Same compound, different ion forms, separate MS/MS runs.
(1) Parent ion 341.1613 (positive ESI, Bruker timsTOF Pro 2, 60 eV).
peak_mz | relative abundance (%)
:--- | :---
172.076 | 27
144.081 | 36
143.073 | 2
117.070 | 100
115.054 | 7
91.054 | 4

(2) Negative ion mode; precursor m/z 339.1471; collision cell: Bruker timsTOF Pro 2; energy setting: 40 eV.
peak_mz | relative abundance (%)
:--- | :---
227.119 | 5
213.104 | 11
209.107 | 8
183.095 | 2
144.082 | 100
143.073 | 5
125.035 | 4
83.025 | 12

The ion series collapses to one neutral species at 340.1540 from 341.1613 as [M+H]+, 340.1544 from 339.1471 as [M-H]-.
State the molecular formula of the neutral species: C18H20N4O3
Major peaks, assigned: from the [M+H]+ precursor, 172.076 C11H10NO+, 144.081 C10H10N+, 115.054 C9H7+
What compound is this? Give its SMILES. Cc1nnc(C2CN(C(=O)c3cc4c(C)c(C)ccc4[nH]3)CCO2)o1
